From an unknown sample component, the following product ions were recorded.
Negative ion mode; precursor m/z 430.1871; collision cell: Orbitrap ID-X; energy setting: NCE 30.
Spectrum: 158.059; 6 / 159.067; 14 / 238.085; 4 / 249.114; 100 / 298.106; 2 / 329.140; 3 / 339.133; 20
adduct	[M-H]-
neutral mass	431.1957
precursor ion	C24H24N5O3-
formula	C24H25N5O3
rdbe	15
groups	amide, methoxy, benzene ring, pyrimidine
name	2-{4-BENZYL-5-METHYL-7-OXO-2-PHENYL-4H,7H-[1,2,4]TRIAZOLO[1,5-A]PYRIMIDIN-6-YL}-N-(2-METHOXYETHYL)ACETAMIDE
smiles	c1(CC(=O)NCCOC)c(C)n(Cc2ccccc2)c2nc(-c3ccccc3)nn2c1=O
